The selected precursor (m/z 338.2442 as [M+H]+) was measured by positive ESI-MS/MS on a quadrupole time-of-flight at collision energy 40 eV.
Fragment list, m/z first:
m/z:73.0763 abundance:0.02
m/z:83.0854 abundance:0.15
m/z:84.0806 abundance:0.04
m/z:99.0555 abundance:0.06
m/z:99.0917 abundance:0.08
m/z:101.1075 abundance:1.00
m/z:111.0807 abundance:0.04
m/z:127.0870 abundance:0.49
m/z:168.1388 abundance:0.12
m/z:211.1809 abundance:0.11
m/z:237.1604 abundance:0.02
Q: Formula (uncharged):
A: C18H31N3O3
Q: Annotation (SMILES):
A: O=C(CC1CCCC1)N1CCCN(C(=O)NCC2CCCO2)CC1
